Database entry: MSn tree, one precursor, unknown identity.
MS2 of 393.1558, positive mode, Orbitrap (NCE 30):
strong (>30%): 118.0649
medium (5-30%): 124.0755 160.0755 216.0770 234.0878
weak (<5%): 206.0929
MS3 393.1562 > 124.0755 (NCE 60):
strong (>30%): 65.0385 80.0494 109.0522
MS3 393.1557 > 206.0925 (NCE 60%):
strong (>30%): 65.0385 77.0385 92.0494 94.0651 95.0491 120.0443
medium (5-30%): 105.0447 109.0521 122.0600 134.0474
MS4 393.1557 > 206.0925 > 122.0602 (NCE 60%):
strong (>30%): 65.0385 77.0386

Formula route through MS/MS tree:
C21H21N4O4+ -(C14H11N3O3)-> C7H10NO+
C21H21N4O4+ -(C11H9NO2)-> C10H12N3O2+ -(C3H4N2O)-> C7H8NO+
By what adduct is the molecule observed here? [M+H]+. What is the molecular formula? C21H20N4O4. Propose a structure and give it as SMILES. COc1ccccc1NC(=O)Cc1noc(C2Cc3ccccc3N2C(C)=O)n1.
